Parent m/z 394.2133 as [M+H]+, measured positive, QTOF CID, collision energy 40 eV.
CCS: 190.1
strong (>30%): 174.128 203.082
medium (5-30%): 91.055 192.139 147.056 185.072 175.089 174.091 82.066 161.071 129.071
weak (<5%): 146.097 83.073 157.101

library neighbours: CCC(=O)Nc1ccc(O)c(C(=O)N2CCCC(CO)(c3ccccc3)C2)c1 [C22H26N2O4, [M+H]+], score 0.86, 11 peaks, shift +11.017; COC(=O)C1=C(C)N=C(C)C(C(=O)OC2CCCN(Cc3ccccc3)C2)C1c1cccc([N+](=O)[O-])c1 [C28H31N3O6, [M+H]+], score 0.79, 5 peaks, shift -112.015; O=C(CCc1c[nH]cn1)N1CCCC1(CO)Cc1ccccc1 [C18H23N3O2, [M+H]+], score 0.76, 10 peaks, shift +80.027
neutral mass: 393.2052
candidate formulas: C23H27N3O3 (+2.0 ppm), C19H31F3NO2P (+4.0 ppm), C10H29F2N9O3S (-5.6 ppm), C13H28ClF4N7 (+7.5 ppm); 61 CHNOPSFCl formulas within 10 ppm
formula: C23H27N3O3
fragments: 203.082 C11H11N2O2+, 192.139 C12H18NO+, 174.128 C12H16N+, 147.056 C8H7N2O+, 91.055 C7H7+
smiles: O=C(CCCc1ccc2[nH]c(=O)[nH]c2c1)N1CCCC(CO)(c2ccccc2)C1
name: 5-{4-[3-(hydroxymethyl)-3-phenylpiperidin-1-yl]-4-oxobutyl}-2,3-dihydro-1H-1,3-benzodiazol-2-one
